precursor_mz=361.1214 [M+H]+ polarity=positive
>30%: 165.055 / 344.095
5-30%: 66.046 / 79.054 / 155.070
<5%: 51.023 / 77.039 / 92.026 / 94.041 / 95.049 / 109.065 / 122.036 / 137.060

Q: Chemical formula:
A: C18H20N2O4S
Q: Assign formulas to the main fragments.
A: 344.095 C18H18NO4S+; 165.055 C9H9O3+; 122.036 C7H6O2+; 79.054 C6H7+; 77.039 C6H5+
Q: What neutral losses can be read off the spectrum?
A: H3N (ammonia) to 344.095
Q: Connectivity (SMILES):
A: COc1ccc(C(=O)Nc2sc3c(c2C(N)=O)CCCC3)cc1OC
Q: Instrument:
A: Orbitrap ID-X, MSn scans merged into one pseudo-MS2
Q: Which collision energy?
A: stepped or merged NCE 15/20/40/60
